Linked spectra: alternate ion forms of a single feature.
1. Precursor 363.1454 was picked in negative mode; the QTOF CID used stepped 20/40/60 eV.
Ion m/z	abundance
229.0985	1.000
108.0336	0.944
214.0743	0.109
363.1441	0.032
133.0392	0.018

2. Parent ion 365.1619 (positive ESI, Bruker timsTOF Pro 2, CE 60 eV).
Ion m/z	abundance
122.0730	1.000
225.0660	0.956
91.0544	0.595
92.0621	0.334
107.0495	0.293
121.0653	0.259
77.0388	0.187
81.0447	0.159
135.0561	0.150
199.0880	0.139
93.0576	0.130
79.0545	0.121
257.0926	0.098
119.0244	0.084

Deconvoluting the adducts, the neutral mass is 364.1527 from 363.1454 as [M-H]-, 364.1546 from 365.1619 as [M+H]+.
- So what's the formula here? C20H20N4O3
- Which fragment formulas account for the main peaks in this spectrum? from the [M+H]+ precursor, 225.0660 C13H9N2O2+; 122.0730 C6H8N3+; 107.0495 C7H7O+; 92.0621 C7H8+; 91.0544 C7H7+
- Annotation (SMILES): COc1cc(C)ccc1Oc1ccc(NC(=O)NCc2cccnc2)cn1
